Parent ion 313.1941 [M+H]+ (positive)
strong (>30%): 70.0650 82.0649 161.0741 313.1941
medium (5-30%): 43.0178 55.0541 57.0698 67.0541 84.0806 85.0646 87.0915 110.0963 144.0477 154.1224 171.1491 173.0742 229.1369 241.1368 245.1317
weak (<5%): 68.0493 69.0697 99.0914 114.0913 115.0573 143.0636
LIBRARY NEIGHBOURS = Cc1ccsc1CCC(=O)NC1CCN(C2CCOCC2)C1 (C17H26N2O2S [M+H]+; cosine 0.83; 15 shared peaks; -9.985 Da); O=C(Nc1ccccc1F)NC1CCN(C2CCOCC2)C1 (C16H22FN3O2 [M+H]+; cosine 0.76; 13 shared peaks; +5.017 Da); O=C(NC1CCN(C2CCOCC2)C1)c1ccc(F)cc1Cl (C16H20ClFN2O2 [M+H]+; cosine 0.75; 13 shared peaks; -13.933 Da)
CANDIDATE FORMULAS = C15H30ClFO3 (+0.2 ppm), C16H28N2O2S (-1.0 ppm), C13H26F2N2O4 (+2.4 ppm), C9H25FN8OS (+3.9 ppm); 13 CHNOPSFCl formulas within 5 ppm
FORMULA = C16H28N2O2S
FRAGMENTS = 171.1491 C9H19N2O+, 161.0741 C6H13N2OS+, 154.1224 C9H16NO+, 82.0649 C5H8N+, 70.0650 C4H8N+
DIAGNOSTIC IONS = 70.0650 = pyrrolinium (proline/pyrrolidine immonium)
RDBE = 4
SMILES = O=C(CSC1CCCC1)NC1CCN(C2CCOCC2)C1
INSTRUMENT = Orbitrap ID-X
COLLISION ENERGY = NCE 45%
